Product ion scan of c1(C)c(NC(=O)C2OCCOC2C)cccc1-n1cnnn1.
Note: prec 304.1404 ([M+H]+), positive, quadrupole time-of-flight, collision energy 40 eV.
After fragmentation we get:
dominant [30-100%]	146.072; 148.085
intermediate [5-30%]	131.061; 171.081; 101.060 [C5H9O2+]; 133.064; 174.066; 170.072; 119.061; 87.045 [C4H7O2+]; 158.072
Collision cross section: 180.5
